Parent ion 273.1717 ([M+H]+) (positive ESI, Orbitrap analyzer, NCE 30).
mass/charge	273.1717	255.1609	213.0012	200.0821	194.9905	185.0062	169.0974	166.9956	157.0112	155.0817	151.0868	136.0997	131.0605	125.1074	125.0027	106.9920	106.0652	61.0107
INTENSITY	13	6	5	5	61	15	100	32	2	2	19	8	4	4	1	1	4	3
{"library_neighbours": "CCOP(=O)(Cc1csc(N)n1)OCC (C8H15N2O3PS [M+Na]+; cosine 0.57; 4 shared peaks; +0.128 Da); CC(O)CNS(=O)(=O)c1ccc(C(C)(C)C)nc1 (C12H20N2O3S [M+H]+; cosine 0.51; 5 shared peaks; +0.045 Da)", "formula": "C15H20N4O", "groups": "amide, pyridine, pyrazole", "smiles": "N(C(=O)c1cc(C(C)C)n(C)n1)c1ncccc1CC"}
